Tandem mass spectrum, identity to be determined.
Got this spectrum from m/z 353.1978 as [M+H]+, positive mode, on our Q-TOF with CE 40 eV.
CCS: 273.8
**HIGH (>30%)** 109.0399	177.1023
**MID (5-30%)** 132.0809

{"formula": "C20H24N4O2", "smiles": "Cc1c(C(=O)N2CCc3ccccc3C2C(N)=O)cnn1C1CCCC1"}
